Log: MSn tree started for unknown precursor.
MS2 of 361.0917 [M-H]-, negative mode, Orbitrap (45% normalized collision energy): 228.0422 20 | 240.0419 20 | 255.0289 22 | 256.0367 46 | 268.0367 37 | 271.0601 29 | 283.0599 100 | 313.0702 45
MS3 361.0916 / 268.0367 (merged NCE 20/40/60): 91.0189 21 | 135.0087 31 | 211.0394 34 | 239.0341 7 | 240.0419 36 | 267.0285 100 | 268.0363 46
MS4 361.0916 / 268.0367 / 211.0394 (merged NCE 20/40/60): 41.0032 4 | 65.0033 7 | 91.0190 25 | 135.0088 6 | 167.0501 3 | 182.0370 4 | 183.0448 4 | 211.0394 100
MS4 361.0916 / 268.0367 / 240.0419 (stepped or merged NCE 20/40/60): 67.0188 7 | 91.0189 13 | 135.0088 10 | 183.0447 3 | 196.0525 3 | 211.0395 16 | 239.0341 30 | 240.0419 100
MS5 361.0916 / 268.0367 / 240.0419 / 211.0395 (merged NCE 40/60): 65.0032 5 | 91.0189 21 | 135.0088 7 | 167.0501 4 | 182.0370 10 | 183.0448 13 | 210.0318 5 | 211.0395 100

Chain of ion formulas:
C18H17O8-, minus C3H9O3 gives C15H8O5-, minus C2HO2 gives C13H7O3-
C18H17O8-, minus C3H9O3 gives C15H8O5-, minus CO gives C14H8O4-, minus CHO gives C13H7O3-
- Predicted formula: C18H18O8
- Identify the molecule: Secosterigmatocystin
- Inferred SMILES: OCC(c1c(O)cc(OC)c2c(=O)c3c(O)cccc3oc12)C(O)CO
- Organisms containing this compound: Bipolaris sorokiniana, Aspergillus nidulans
